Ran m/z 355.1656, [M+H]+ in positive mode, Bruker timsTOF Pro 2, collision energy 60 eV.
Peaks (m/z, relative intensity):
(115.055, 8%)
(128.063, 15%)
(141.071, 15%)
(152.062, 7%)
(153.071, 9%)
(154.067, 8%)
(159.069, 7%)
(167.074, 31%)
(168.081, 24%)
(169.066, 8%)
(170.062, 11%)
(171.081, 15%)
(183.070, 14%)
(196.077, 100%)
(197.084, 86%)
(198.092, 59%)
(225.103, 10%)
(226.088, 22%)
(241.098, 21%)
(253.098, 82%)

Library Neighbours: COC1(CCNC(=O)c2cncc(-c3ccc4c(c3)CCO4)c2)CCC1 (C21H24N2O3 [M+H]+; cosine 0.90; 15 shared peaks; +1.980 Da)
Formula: C20H22N2O4
Groups: carboxylic acid, amide, benzene ring, pyridine
Smiles: CC(C)N(CCC(=O)O)C(=O)c1cncc(-c2ccc3c(c2)CCO3)c1
